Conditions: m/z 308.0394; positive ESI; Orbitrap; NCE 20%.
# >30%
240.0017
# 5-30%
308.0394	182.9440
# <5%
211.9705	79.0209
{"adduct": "[M+H]+", "formula": "C13H14BrN3O", "fragments": "240.0017 C10H11BrNO+; 182.9440 C7H4BrO+", "rdbe": "8", "smiles": "C(CCn1ccnc1)NC(=O)c1ccccc1Br"}
